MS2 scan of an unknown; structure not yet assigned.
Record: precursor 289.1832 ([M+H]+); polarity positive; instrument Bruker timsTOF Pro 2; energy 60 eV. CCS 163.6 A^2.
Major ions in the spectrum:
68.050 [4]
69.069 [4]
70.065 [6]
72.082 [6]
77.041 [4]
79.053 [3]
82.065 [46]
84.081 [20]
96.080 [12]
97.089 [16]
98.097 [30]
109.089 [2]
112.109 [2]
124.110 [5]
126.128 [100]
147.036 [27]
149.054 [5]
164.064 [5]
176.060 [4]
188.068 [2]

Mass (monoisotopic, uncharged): 288.1750. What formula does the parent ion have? C16H22FN4+. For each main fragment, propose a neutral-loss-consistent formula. 147.036 C8H4FN2+; 126.128 C8H16N+; 98.097 C6H12N+; 84.081 C5H10N+; 82.065 C5H8N+. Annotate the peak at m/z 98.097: C6H12N+. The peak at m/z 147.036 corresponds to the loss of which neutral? C8H18N2. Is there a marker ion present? 84.081 = tetrahydropyridinium (piperidine type). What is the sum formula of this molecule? C16H21FN4. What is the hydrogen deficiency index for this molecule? 8. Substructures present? tertiary amine, aniline nitrogen, benzene ring, piperidine, pyrimidine, aryl fluoride. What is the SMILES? CCN1CCC(CNc2ncnc3cccc(F)c23)CC1.
